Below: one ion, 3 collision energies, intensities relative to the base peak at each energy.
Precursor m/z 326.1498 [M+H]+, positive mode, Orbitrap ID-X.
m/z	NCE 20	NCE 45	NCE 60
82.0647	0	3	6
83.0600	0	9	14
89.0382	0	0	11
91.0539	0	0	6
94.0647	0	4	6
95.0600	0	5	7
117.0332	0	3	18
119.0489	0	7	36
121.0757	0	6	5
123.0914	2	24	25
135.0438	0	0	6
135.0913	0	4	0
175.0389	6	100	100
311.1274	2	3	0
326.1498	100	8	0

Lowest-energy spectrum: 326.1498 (C18H20N3O3+) on top. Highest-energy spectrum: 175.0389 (C10H7O3+) on top.
- Formula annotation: C18H19N3O3
- What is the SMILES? n1ccn(CC2CN(C(=O)c3cc4cccc(OC)c4o3)C2)c1C
